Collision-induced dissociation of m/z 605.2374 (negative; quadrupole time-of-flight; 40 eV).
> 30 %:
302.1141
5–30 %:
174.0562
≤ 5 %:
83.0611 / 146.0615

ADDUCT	[2M-H]-
FORMULA	C15H17N3O4
PRECURSOR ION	C30H33N6O8-
SMILES	n1c(C(C)C)noc1CCC(=O)Nc1cccc(C(=O)O)c1
